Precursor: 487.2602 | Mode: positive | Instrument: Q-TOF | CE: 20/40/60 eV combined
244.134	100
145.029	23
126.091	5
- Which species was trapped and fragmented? [2M+H]+
- Neutral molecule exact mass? 243.1259
- Best-fit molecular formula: C15H17NO2
- Assign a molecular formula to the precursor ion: C30H35N2O4+
- Fragmentation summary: 244.134 C15H18NO2+; 145.029 C9H5O2+; 126.091 C7H12NO+
- Moieties: amide, benzene ring, piperidine, furan
- Elucidated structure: CC1CCN(C(=O)c2cc3ccccc3o2)CC1
